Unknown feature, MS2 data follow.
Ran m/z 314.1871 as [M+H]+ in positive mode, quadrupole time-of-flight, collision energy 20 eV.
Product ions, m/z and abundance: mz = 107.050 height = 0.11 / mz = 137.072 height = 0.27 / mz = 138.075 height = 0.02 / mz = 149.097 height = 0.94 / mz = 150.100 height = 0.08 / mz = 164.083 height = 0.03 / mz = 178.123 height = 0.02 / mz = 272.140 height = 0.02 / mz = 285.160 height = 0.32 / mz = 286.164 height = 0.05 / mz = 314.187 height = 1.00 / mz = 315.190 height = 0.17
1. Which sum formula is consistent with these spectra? C18H23N3O2
2. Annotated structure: CC(C)Oc1cccc(Cn2cnc3c(c2=O)CCNCC3)c1
